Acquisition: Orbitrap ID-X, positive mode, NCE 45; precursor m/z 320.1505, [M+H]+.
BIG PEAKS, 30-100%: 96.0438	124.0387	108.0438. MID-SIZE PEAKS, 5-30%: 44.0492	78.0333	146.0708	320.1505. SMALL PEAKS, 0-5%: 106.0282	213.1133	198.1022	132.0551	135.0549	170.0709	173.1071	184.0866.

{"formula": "C18H17N5O", "fragments": "213.1133 C12H13N4+, 146.0708 C8H8N3+, 108.0438 C6H6NO+, 106.0282 C6H4NO+, 96.0438 C5H6NO+, 78.0333 C5H4N+, 44.0492 C2H6N+", "groups": "amide; nitrile; pyridine; pyrrolidine", "smiles": "C12CN(C(=O)c3ccccn3)CC1CN(c1ccc(C#N)cn1)C2"}
